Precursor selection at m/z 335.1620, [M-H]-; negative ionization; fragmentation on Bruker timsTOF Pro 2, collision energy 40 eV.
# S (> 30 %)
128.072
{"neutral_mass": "336.1685", "candidate_formulas": "C18H28N2S2 (-0.3 ppm), C17H30ClFOS (+0.8 ppm), C17H24N2O5 (+2.2 ppm), C15H26F2N2O2S (+2.9 ppm), C15H29FN2OS2 (-3.7 ppm); 39 CHNOPSFCl formulas within 10 ppm", "formula": "C17H24N2O5", "smiles": "COc1ccc(CCNC(=O)N2CCCC(C(=O)O)C2)c(OC)c1"}
